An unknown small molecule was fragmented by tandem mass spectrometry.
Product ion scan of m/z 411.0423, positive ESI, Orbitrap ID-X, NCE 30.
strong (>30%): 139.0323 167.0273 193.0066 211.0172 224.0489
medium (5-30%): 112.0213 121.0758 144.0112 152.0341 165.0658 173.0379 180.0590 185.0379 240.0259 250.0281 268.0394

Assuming [M+H]+, what neutral mass results? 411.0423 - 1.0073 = 410.0350 Da.
Got 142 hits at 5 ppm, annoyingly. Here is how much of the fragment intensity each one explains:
C14H16ClFN2O7S -0.1 ppm, 100%
C17H11N6O3PS -0.2 ppm, 98%
C12H10ClF3N6O5 -0.7 ppm, 98%
C10H15ClN8O4S2 +1.0 ppm, 100%
C15H14N4O6S2 -1.1 ppm, 100%
Parsimony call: C15H14N4O6S2 (-1.1 ppm, RDBE 11) beats C10H15ClN8O4S2, which covers the fragments equally but needs more heteroatom kinds.
Major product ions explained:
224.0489 C9H10N3O2S+, loss of C6H5NO4S
211.0172 C8H7N2O3S+, loss of C7H8N2O3S
193.0066 C8H5N2O2S+, loss of C7H10N2O4S
180.0590 C8H10N3S+, loss of C7H5NO6S
167.0273 C7H7N2OS+, loss of C8H8N2O5S
152.0341 C7H6NO3+, loss of C8H9N3O3S2
139.0323 C6H7N2S+, loss of C9H8N2O6S
Verdict: ceftibuten, formula C15H14N4O6S2, SMILES C1C=C(C(=O)O)N2C(=O)C(NC(=O)C(=CCC(=O)O)c3csc(N)n3)C2S1.
